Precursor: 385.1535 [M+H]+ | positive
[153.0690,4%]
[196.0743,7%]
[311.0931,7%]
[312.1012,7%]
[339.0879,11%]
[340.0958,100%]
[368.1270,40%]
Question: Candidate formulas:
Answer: C14H26FN2O7P (+0.1 ppm), C24H20N2O3 (-3.0 ppm), C12H17F5N8O (+4.4 ppm); 56 CHNOPSFCl formulas within 5 ppm
Question: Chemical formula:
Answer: C24H20N2O3
Question: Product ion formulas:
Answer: 368.1270 C24H18NO3+; 340.0958 C22H14NO3+; 339.0879 C22H13NO3+
Question: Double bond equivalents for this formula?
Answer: 16
Question: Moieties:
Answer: amide; benzene ring
Question: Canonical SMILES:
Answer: CCOc1cccc2cc(C(N)=O)c(=Nc3ccc(-c4ccccc4)cc3)oc12
Question: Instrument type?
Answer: Orbitrap ID-X
Question: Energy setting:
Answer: NCE 45%
